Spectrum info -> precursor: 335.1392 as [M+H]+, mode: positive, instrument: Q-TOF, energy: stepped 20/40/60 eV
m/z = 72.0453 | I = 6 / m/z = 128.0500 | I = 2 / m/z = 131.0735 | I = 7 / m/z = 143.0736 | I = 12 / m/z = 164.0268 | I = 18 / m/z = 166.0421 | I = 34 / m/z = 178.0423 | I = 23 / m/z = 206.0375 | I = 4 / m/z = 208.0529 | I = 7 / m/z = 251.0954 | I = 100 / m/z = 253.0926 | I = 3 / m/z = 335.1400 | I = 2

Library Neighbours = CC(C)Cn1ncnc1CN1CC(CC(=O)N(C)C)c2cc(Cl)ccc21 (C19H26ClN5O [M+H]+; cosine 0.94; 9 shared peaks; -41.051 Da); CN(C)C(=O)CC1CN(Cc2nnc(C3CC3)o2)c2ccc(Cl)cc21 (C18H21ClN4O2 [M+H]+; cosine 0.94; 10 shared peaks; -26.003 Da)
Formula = C15H19ClN6O
Fragments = 251.0954 C13H16ClN2O+, 178.0423 C10H9ClN+, 166.0421 C9H9ClN+
Name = 2-{5-chloro-1-[(1-methyl-1H-1,2,3,4-tetrazol-5-yl)methyl]-2,3-dihydro-1H-indol-3-yl}-N,N-dimethylacetamide
Smiles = C(=O)(CC1CN(Cc2nnnn2C)c2ccc(Cl)cc21)N(C)C
